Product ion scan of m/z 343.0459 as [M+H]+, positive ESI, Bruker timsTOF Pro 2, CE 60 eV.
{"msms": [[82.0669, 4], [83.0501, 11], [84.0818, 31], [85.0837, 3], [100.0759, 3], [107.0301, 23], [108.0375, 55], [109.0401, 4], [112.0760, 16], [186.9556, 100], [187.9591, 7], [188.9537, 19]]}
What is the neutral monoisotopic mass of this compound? 342.0379. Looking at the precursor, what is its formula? C14H17BrFN2O2+. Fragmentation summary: 186.9556 C7H5BrF+; 112.0760 C6H10NO+; 108.0375 C7H5F+; 107.0301 C7H4F+; 100.0759 C5H10NO+; 84.0818 C5H10N+; 83.0501 C5H7O+; 82.0669 C5H8N+. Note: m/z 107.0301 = C7H4F+. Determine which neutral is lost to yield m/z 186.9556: C7H12N2O2. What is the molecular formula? C14H16BrFN2O2. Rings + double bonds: 7. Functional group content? amide; benzene ring; pyrrolidine; aryl fluoride; aryl bromide. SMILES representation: CC1CN(C(=O)Cc2cc(F)ccc2Br)CC1C(N)=O.
